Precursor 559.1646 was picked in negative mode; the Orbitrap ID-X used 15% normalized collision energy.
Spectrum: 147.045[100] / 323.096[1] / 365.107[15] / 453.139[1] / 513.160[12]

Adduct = [M+HCOO]-
Precursor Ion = C24H31O15-
Formula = C23H30O13
Rdbe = 9
Smiles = CC(=O)OCC1OC(OC2(CO)OC(CO)C(OC(=O)C=Cc3ccccc3)C2O)C(O)C(O)C1O
